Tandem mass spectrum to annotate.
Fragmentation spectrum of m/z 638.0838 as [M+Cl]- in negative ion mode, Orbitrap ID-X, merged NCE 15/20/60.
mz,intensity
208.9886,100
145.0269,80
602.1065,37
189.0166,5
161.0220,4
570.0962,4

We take [M+Cl]-, so the intact neutral weighs 638.0838 - 34.9694 = 603.1144 Da.
Accurate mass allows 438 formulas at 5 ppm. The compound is C27H23F6NO6S (-1.0 ppm, 14 rings plus double bonds).
Fragment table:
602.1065 C27H22F6NO6S-, loss of hydrogen chloride (ClH)
208.9886 C7H4F3O2S-, loss of C20H19ClF3NO4
161.0220 C7H4F3O-, loss of C20H19ClF3NO5S
145.0269 C7H4F3-, loss of C20H19ClF3NO6S
Pretty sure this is Cintirorgon, C27H23F6NO6S, SMILES CC(C)(CC1CN(S(=O)(=O)c2cccc(C(F)(F)F)c2)c2cc(-c3cc(F)cc(OC(F)F)c3)ccc2O1)C(=O)O.
